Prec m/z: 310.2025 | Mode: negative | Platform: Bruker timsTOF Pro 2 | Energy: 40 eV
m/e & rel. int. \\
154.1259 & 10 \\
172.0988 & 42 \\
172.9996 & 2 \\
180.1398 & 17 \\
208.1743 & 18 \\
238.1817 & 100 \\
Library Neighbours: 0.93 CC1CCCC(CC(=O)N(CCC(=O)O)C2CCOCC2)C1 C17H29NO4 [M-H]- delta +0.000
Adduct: [M-H]-
Neutral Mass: 311.2097
Candidate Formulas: C17H29NO4 (+0.4 ppm), C15H26FN5O (-7.6 ppm), C15H28F3NO2 (+8.2 ppm); 13 CHNOPSFCl formulas within 10 ppm
Formula: C17H29NO4
Rdbe: 4
Smiles: O=C(O)CCN(C(=O)CC1CCCCCC1)C1CCOCC1
Name: 3-[2-cycloheptyl-N-(oxan-4-yl)acetamido]propanoic acid
